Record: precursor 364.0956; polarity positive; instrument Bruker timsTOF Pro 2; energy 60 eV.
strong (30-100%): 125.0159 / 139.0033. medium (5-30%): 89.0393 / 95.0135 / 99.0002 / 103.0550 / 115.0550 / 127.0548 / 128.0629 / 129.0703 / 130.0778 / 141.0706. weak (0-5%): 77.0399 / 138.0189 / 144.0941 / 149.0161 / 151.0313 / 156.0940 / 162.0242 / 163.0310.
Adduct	[M+H]+
Formula	C18H18ClNO5
Smiles	O=C(O)c1ccc(C(=O)NCC2(c3ccccc3Cl)CCOCC2)o1
